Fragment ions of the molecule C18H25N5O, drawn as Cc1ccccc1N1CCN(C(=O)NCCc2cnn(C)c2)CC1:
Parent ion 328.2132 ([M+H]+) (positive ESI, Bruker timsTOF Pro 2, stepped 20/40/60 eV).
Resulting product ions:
91.0543	4	C7H7+
109.0763	4	C6H9N2+
117.0577	2	C8H7N+
118.0654	5	C8H8N+
119.0729	12	C8H9N+
120.0804	5	C8H10N+
132.0811	4	C9H10N+
134.0968	36	C9H12N+
175.1230	3	C11H15N2+
177.1392	100	C11H17N2+
203.1179	7	C12H15N2O+
